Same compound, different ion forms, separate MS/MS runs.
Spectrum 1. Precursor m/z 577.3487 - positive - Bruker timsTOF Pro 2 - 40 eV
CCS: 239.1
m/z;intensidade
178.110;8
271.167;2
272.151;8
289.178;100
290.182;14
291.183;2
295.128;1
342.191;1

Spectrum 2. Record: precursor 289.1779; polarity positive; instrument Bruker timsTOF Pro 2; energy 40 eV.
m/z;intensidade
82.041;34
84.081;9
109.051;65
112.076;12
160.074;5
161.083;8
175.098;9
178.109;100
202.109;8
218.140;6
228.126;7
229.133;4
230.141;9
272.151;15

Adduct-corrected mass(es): 288.1707 from 577.3487 as [2M+H]+; 288.1706 from 289.1779 as [M+H]+.
Formula: C14H20N6O
Fragments: from the [2M+H]+ precursor, 289.178 C14H21N6O+, 272.151 C14H18N5O+, 178.110 C8H12N5+
Smiles: C1CC(Nc2nccn3c(C(C)C)nnc23)C(C)NC1=O
